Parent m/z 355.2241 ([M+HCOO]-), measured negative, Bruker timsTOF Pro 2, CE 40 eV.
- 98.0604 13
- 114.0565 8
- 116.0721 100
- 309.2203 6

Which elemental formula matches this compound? C17H30N2O3. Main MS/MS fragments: 116.0721 C5H10NO2-; 114.0565 C5H8NO2-; 98.0604 C5H8NO-. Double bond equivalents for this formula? 4. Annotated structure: O=C(NC1CCC2(CCCCC2)CC1)N1CC(O)CC1CO.
